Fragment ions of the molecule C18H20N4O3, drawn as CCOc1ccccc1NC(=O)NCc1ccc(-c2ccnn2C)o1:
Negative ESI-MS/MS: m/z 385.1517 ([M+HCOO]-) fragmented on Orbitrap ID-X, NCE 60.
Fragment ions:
44.998	100
108.045	43
107.037	17
81.045	11
94.029	8
41.998	7
176.082	7
54.034	4
158.071	3
